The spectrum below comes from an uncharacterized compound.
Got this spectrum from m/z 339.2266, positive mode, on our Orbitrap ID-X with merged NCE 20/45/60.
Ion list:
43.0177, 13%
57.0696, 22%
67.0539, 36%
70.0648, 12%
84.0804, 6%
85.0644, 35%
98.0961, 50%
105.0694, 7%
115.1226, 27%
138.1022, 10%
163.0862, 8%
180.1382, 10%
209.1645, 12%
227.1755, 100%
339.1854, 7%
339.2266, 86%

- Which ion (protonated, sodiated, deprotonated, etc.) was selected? [M+H]+
- Which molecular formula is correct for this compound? C18H30N2O4
- Connectivity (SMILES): CC1(CNC(=O)C2CCCOC2)CCN(C(=O)C2CCCOC2)C1
